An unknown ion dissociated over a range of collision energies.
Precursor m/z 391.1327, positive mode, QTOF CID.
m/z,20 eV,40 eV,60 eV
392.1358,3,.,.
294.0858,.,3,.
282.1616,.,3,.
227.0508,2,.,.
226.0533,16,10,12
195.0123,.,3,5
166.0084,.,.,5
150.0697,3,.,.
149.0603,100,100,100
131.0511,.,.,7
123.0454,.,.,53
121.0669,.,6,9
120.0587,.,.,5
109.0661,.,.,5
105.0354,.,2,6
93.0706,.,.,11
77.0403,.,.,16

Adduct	[M+H]+
Formula	C19H22N2O5S
Smiles	CNS(=O)(=O)c1cc(C(=O)NCc2ccc3c(c2)OCCO3)cc(C)c1C
